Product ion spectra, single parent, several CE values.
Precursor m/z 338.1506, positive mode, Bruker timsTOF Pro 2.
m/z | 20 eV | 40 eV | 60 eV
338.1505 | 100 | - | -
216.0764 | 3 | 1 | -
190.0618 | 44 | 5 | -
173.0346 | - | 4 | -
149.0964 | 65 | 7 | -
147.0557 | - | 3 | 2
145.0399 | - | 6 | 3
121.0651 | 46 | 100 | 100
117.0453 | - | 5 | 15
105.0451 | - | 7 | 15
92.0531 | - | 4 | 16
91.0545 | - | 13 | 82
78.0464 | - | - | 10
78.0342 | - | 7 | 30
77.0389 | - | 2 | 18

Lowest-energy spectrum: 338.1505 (C19H20N3O3+) on top. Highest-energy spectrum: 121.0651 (C8H9O+) on top.
Fragmented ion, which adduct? [M+H]+. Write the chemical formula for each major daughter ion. 190.0618 C9H8N3O2+; 149.0964 C10H13O+; 121.0651 C8H9O+; 117.0453 C7H5N2+; 105.0451 C6H5N2+; 91.0545 C7H7+; 78.0464 C6H6+; 78.0342 C5H4N+. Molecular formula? C19H19N3O3. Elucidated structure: C(c1cccc(OC)c1)C(C)NC(=O)c1cc(-c2ccccn2)no1. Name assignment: N-[1-(3-methoxyphenyl)propan-2-yl]-3-(pyridin-2-yl)-1,2-oxazole-5-carboxamide.
